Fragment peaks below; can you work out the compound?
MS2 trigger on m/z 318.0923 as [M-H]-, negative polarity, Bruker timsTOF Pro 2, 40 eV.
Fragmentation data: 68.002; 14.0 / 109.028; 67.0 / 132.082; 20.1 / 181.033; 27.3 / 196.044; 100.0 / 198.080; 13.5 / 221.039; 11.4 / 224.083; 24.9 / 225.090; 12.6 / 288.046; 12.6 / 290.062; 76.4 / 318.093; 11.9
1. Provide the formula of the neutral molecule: C15H17N3O3S
2. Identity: 4-cyclopropyl-N-(6-ethoxypyrazin-2-yl)benzene-1-sulfonamide
3. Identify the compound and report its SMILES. CCOc1cncc(NS(=O)(=O)c2ccc(C3CC3)cc2)n1
